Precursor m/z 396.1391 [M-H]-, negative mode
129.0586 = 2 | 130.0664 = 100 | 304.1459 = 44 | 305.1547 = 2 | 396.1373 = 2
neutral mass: 397.1460
formula: C21H23N3O3S
rdbe: 12
smiles: Cc1[nH]c2ccccc2c1C(=O)NC(C)c1ccc(N2CCCS2(=O)=O)cc1
instrument: Bruker timsTOF Pro 2
collision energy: 40 eV
ccs: 207.5
